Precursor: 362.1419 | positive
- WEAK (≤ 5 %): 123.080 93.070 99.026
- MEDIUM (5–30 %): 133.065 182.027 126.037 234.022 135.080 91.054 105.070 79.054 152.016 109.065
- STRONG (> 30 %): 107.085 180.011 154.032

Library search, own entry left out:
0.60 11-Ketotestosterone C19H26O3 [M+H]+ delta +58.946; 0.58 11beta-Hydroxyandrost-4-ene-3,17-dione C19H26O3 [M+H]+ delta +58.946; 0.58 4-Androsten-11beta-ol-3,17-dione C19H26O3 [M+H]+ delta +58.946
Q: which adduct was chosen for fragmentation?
[M+H]+
Molecular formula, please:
C19H23NO4S
Annotated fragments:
234.022 C11H8NO3S+; 182.027 C8H8NO2S+; 180.011 C8H6NO2S+; 154.032 C7H8NOS+; 135.080 C9H11O+; 133.065 C9H9O+; 126.037 C6H8NS+; 107.085 C8H11+
Identify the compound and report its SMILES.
CCOC(=O)c1c(N2C(=O)C3CC(C)=C(C)CC3C2=O)sc(C)c1C
Which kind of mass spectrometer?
Orbitrap ID-X
Collision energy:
NCE 60%
